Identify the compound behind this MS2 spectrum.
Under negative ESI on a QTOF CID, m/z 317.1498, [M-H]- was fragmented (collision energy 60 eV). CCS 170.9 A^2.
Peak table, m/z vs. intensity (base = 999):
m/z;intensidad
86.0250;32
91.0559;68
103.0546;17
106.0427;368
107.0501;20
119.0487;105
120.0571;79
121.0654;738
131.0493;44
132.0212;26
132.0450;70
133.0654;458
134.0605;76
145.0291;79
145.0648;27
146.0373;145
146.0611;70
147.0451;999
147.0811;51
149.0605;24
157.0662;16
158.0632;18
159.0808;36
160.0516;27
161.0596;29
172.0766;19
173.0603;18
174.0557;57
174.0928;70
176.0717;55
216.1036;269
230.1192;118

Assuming [M-H]-, what neutral mass results? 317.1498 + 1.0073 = 318.1571 Da.
35 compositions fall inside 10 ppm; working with C17H22N2O4 (-2.8 ppm; RDBE 8).
Explained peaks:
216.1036 C13H14NO2-, loss of C4H7NO2
147.0451 C9H7O2-, loss of C8H14N2O2
133.0654 C9H9O-, loss of C8H12N2O3
121.0654 C8H9O-, loss of C9H12N2O3
106.0427 C7H6O-, loss of C10H15N2O3
Pretty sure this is 3-({1-[2-(3-hydroxy-4-methylphenyl)acetyl]pyrrolidin-3-yl}methyl)-1,3-oxazolidin-2-one, C17H22N2O4, SMILES Cc1ccc(CC(=O)N2CCC(CN3CCOC3=O)C2)cc1O.
